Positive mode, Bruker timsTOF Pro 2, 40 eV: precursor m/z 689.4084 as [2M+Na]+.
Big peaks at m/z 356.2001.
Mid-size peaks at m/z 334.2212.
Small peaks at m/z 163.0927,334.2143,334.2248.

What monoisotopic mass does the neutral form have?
333.2104
What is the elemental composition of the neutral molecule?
C20H28FNO2
Formula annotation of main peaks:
356.2001 C20H28FNNaO2+
